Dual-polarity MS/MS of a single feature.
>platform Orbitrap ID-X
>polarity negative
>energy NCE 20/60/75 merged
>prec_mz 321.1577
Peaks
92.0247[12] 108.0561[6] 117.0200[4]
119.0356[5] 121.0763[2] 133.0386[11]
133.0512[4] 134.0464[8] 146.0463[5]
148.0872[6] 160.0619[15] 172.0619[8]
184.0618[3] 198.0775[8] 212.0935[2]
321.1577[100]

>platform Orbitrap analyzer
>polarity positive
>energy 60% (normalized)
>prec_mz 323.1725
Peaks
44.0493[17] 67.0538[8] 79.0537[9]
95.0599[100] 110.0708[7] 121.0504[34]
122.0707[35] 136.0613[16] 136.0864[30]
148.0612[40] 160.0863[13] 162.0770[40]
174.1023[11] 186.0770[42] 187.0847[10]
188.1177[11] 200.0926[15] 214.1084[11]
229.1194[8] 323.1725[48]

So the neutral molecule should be 322.1650 from 321.1577 as [M-H]-, 322.1652 from 323.1725 as [M+H]+.
Formula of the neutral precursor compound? C16H18N8
Top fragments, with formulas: from the [M+H]+ precursor, 186.0770 C9H8N5+, 162.0770 C7H8N5+, 148.0612 C6H6N5+, 122.0707 C6H8N3+, 95.0599 C5H7N2+
Canonical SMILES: Cc1cc(N2CC3CN(c4ncnc5nc[nH]c45)CC3C2)ncn1
